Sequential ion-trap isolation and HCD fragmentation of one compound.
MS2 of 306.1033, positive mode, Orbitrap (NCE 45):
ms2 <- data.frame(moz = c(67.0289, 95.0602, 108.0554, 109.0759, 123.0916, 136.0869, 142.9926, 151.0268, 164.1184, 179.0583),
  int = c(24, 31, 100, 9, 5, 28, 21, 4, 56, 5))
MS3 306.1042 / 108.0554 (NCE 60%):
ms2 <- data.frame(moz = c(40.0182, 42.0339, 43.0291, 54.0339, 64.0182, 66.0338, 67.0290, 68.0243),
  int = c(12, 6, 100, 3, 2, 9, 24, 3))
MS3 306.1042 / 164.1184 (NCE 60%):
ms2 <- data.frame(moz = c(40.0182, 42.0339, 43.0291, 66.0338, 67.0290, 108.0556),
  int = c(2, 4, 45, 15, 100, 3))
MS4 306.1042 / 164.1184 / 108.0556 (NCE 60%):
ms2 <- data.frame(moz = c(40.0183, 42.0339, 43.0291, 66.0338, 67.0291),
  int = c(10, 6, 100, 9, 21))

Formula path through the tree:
C11H21N3O3PS+, minus C2H7O3PS gives C9H14N3+, minus C4H8 gives C5H6N3+
What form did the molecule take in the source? [M+H]+. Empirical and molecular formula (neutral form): C11H20N3O3PS. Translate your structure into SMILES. CCN(CC)c1nc(C)cc(OP(=S)(OC)OC)n1. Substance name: Pirimiphos-methyl.
